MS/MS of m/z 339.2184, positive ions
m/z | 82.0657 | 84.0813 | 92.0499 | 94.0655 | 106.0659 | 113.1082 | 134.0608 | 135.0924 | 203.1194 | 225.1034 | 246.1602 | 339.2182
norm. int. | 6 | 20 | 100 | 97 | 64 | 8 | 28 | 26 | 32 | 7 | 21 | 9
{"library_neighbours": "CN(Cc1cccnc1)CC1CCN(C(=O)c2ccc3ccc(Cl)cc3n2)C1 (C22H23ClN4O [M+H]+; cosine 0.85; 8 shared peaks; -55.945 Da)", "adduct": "[M+H]+", "formula": "C20H26N4O", "precursor_ion": "C20H27N4O+", "fragments": "246.1602 C14H20N3O+, 203.1194 C12H15N2O+, 135.0924 C8H11N2+, 134.0608 C8H8NO+, 106.0659 C7H8N+, 94.0655 C6H8N+, 92.0499 C6H6N+, 84.0813 C5H10N+", "smiles": "CC(C(=O)N1CCC(CN(C)Cc2cccnc2)C1)c1cccnc1", "instrument": "Bruker timsTOF Pro 2", "collision_energy": "40 eV", "ccs": "256.8"}
